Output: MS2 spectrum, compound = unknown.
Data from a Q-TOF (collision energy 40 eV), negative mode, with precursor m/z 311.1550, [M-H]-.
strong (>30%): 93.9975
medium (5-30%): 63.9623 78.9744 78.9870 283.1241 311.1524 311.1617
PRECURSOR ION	C14H23N4O2S-
FORMULA	C14H24N4O2S
RDBE	5
SMILES	Cn1nccc1C1C(CNS(C)(=O)=O)CCCN1C1CC1
